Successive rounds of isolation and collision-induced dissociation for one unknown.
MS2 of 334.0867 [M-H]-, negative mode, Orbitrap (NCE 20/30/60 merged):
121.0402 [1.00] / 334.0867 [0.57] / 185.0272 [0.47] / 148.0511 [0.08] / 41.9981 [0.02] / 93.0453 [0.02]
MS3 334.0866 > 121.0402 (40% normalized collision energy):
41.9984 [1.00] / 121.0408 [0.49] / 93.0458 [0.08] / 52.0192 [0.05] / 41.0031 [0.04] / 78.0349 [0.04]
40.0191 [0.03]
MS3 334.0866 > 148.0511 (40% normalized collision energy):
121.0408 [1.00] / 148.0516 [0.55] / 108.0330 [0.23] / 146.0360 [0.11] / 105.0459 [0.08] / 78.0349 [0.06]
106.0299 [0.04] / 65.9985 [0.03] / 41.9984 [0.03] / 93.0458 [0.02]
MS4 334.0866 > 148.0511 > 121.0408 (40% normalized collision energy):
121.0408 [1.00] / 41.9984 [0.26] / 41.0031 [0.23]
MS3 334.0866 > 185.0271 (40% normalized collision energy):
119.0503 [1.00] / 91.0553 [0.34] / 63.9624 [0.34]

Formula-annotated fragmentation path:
C15H16N3O4S- -(C9H11NO3S)-> C6H5N2O-
C15H16N3O4S- -(C8H10O3S)-> C7H6N3O- -(CHN)-> C6H5N2O-
C15H16N3O4S- -(C7H7N3O)-> C8H9O3S-
- Candidate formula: C15H17N3O4S
- In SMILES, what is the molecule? COc1ccc(C)cc1S(=O)(=O)N1CCc2nc[nH]c(=O)c2C1
